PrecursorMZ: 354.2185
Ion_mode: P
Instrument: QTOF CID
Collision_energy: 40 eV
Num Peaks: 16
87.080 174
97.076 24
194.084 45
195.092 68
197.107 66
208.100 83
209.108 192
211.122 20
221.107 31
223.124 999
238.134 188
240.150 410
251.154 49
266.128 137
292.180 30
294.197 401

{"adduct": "[M+H]+", "neutral_mass": "353.2103", "candidate_formulas": "C13H29ClFN7O (+1.7 ppm), C21H27N3O2 (+2.5 ppm), C16H33FNO4P (-5.4 ppm); 30 CHNOPSFCl formulas within 10 ppm", "formula": "C21H27N3O2", "precursor_ion": "C21H28N3O2+", "fragments": "294.197 C19H24N3+; 240.150 C15H18N3+; 238.134 C15H16N3+; 223.124 C15H15N2+; 209.108 C14H13N2+", "smiles": "COC(CCC)C(=O)N1CCC(c2nccc(-c3ccccc3)n2)CC1"}
